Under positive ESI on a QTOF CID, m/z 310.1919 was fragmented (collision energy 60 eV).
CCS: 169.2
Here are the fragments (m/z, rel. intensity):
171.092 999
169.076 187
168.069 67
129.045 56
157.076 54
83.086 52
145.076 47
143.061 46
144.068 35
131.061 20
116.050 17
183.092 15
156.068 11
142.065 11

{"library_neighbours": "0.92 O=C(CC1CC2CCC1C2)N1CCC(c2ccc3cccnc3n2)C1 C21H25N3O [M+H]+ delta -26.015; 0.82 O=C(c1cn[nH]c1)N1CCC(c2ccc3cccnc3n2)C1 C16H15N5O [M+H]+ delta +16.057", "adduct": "[M+H]+", "candidate_formulas": "C19H23N3O (+1.7 ppm), C11H27N5O3S (+3.8 ppm), C9H24FN9S (-4.3 ppm), C12H28N3O4P (+9.3 ppm); 16 CHNOPSFCl formulas within 10 ppm", "formula": "C19H23N3O", "rdbe": "10", "groups": "amide; pyridine; pyrrolidine", "name": "2,4-dimethyl-1-[3-(1,8-naphthyridin-2-yl)pyrrolidin-1-yl]pent-4-en-1-one", "smiles": "n1cccc2ccc(C3CCN(C(=O)C(C)CC(=C)C)C3)nc12"}
